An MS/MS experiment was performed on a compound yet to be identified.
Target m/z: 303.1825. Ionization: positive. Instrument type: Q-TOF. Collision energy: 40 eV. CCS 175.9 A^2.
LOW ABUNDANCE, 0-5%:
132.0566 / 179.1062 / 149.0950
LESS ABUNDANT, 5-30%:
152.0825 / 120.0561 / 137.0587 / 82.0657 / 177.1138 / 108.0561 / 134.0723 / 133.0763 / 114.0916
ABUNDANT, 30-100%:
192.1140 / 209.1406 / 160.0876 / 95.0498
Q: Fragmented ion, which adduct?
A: [M+H]+
Q: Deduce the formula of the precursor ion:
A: C16H23N4O2+
Q: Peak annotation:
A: 209.1406 C10H17N4O+, 192.1140 C10H14N3O+, 160.0876 C9H10N3+
Q: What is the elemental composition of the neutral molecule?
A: C16H22N4O2
Q: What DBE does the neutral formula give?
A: 8
Q: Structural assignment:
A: COC1CC(CNC(=O)C=C2CCC2)N(c2ccncn2)C1
